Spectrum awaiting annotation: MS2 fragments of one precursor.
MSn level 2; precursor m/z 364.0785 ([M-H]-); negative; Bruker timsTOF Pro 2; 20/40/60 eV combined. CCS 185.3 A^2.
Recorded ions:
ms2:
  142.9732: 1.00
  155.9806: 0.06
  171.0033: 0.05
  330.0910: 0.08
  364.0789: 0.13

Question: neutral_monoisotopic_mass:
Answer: 365.0852
Question: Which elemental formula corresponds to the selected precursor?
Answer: C18H19ClNO3S-
Question: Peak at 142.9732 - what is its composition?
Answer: C6H4ClS-
Question: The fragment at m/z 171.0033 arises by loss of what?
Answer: C10H11NO3
Question: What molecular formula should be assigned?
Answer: C18H20ClNO3S
Question: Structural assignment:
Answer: COc1ccc(CNC(=O)C(C)Sc2ccc(Cl)cc2)cc1OC
